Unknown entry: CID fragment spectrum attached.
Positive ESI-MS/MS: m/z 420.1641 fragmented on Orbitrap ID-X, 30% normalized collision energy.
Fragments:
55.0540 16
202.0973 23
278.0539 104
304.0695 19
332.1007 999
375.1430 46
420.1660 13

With [M+H]+ as the ion type, we get M = 420.1641 - 1.0073 = 419.1568.
70 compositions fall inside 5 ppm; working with C20H20F3N5O2 (-0.2 ppm; RDBE 12).
Explained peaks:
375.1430 C19H18F3N4O+, loss of formamide (or NH3 + CO) (CH3NO)
332.1007 C17H13F3N3O+, loss of C3H8N2O
278.0539 C13H7F3N3O+, loss of C7H14N2O
Solution: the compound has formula C20H20F3N5O2 and SMILES CC(NCc1nc2ccc(Oc3cc(F)c(F)c(F)c3)nc2n1C1CCC1)C(N)=O.
The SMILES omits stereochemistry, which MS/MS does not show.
